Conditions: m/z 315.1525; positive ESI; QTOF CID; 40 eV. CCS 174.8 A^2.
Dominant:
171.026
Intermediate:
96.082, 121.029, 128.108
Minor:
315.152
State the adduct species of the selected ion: [M+H]+
Candidate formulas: C15H20F2N2O3 (+3.3 ppm), C16H27O2PS (-5.5 ppm), C23H19F (-5.9 ppm), C20H20F2O (-9.5 ppm); 41 CHNOPSFCl formulas within 10 ppm
Suggest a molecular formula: C15H20F2N2O3
Write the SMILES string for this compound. COCCN1CCC(NC(=O)c2ccc(OC(F)F)cc2)C1
